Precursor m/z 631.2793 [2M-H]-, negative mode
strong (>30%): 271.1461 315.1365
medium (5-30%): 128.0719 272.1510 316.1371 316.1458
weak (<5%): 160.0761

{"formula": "C17H20N2O4", "fragments": "315.1365 C17H19N2O4-, 271.1461 C16H19N2O2-, 160.0761 C10H10NO-, 128.0719 C6H10NO2-", "groups": "carboxylic acid, amide, lactam, benzene ring, pyrrolidine", "smiles": "O=C(O)CC1CCCN1C(=O)CN1C(=O)CCc2ccccc21", "instrument": "Bruker timsTOF Pro 2", "collision_energy": "40 eV", "ccs": "241.7"}
